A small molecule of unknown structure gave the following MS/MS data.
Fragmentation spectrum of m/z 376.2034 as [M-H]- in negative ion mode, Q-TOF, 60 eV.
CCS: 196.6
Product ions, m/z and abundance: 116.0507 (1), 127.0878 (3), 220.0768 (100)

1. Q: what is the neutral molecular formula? C23H27N3O2
2. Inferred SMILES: c1cc(OC)ccc1C(CNC(=O)C1CCN(C)C1)c1c[nH]c2ccccc12
